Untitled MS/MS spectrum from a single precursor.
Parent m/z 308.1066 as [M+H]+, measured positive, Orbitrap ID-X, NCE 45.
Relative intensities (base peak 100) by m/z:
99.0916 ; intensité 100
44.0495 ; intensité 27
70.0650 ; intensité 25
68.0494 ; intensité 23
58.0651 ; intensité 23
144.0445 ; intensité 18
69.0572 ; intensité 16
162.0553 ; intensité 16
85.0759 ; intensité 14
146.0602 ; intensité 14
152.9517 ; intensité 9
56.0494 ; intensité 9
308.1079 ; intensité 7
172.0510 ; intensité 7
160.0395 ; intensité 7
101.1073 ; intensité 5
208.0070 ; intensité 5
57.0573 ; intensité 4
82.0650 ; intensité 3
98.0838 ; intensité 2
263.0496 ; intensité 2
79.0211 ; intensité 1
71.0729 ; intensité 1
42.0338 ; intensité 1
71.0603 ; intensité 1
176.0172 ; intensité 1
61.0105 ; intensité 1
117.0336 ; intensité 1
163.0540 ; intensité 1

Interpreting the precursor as [M+H]+ gives M = 308.1066 - 1.0073, i.e. 307.0993 Da.
Candidate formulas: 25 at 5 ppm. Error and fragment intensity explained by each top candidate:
C12H11F2N7O 0.0 ppm, 87%
C14H17N3O3S +0.9 ppm, 97%
C8H18N7O2PS +4.2 ppm, 95%
Annotation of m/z 208.0070 as C9H6NO3S+ requires C14H17N3O3S; C8H18N7O2PS cannot supply it.
The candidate C14H17N3O3S wins on explained fragment intensity; error +0.9 ppm, RDBE 8.
Main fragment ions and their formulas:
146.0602 C9H8NO+, loss of C5H10N2O2S
144.0445 C9H6NO+, loss of C5H12N2O2S
99.0916 C5H11N2+, loss of C9H7NO3S
85.0759 C4H9N2+, loss of C10H9NO3S
70.0650 C4H8N+, loss of C10H10N2O3S
69.0572 C4H7N+, loss of C10H11N2O3S
68.0494 C4H6N+, loss of C10H12N2O3S
58.0651 C3H8N+, loss of C11H10N2O3S
44.0495 C2H6N+, loss of C12H12N2O3S
Substructure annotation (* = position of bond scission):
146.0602 *c1cccc2c(=O)[nH]ccc12
144.0445 *c1cccc2c(=O)[nH]ccc12
99.0916 *N1CCCNCC1
The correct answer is Hydroxyfasudil, C14H17N3O3S, SMILES C1CCN(S(=O)(=O)c2cccc3c(=O)[nH]ccc23)CCN1.
